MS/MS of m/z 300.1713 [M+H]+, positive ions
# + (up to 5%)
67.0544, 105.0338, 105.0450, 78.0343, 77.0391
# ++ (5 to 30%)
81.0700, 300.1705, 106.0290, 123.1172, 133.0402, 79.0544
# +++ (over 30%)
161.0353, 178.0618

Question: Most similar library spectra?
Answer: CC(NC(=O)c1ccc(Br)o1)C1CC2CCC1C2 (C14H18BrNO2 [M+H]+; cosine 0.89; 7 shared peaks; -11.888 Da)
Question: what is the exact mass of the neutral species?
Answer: 299.1634
Question: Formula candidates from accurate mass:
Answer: C11H27Cl2N5 (-1.1 ppm), C17H21N3O2 (+2.2 ppm), C16H26ClNO2 (-4.0 ppm), C12H27FNO4P (-7.2 ppm), C12H19F2N7 (-9.9 ppm); 22 CHNOPSFCl formulas within 10 ppm
Question: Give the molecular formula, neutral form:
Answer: C17H21N3O2
Question: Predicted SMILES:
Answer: O=C(NC1C2CCCC1CCC2)c1n[nH]c2ccc(O)cc12
Question: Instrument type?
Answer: Bruker timsTOF Pro 2
Question: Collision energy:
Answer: stepped 20/40/60 eV
Question: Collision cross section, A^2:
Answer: 172.7
